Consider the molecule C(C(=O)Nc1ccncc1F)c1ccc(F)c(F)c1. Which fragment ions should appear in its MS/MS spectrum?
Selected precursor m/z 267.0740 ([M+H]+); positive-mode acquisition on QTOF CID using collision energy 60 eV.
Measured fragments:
strong (>30%): 113.051
medium (5-30%): 93.045 96.025 101.020 127.036
weak (<5%): 86.041 107.030
CCS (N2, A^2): 157.2
